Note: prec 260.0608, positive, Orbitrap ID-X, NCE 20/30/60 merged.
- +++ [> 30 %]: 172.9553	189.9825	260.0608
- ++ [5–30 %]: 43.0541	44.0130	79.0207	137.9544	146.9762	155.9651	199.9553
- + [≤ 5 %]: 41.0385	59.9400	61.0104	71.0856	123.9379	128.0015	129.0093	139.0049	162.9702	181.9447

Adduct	[M+H]+
Formula	C12H15Cl2NO
Class	Benzene and substituted derivatives / Benzoic acids and derivatives
Smiles	CCCC(C)NC(=O)c1ccc(Cl)c(Cl)c1
